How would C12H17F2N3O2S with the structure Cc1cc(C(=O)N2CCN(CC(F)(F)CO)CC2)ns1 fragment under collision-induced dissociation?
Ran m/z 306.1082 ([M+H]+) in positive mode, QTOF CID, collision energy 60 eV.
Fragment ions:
69.975[0.08]
70.995[0.25]
98.006[1.00] = C4H4NS+
100.002[0.05]
120.062[0.05] = C5H8F2N+
125.017[0.21] = C5H5N2S+
126.002[0.61]
195.059[0.03] = C9H11N2OS+
CCS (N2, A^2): 169.3
